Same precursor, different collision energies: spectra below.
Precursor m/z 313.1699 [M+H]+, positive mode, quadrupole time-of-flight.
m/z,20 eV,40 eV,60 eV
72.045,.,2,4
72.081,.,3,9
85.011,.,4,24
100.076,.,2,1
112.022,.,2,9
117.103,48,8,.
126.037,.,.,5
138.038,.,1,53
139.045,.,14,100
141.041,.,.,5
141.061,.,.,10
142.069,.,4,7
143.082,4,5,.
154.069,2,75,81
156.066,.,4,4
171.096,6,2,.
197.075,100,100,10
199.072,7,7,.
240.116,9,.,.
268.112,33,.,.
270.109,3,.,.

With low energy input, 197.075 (C9H13N2OS+) is the prominent product ion; with high energy input, 139.045 (C7H9NS+) is.
{"fragments": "268.112 C12H18N3O2S+; 197.075 C9H13N2OS+; 154.069 C8H12NS+; 139.045 C7H9NS+; 138.038 C7H8NS+; 117.103 C5H13N2O+", "formula": "C14H24N4O2S", "smiles": "CC(NC(=O)NCCc1csc(C(C)C)n1)C(=O)N(C)C"}
